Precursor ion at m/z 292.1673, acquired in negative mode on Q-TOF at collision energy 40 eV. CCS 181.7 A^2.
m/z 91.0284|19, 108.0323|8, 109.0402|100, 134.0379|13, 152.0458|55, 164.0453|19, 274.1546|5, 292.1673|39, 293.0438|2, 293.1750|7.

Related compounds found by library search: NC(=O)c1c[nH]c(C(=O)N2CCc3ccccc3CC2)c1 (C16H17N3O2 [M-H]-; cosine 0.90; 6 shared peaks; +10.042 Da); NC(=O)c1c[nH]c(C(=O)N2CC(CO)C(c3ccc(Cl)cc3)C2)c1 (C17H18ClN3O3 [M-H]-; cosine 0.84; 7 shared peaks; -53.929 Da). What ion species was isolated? [M-H]-. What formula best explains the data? C15H23N3O3. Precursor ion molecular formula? C15H22N3O3-. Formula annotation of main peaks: 274.1546 C15H20N3O2-; 164.0453 C7H6N3O2-; 152.0458 C6H6N3O2-; 109.0402 C5H5N2O-; 108.0323 C5H4N2O-; 91.0284 C5H3N2-. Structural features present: amide, alcohol. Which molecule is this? N2-[2-(1-hydroxycyclopentyl)-2-methylpropyl]-1H-pyrrole-2,4-dicarboxamide. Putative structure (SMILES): C1(O)(C(C)(C)CNC(=O)c2cc(C(N)=O)c[nH]2)CCCC1.
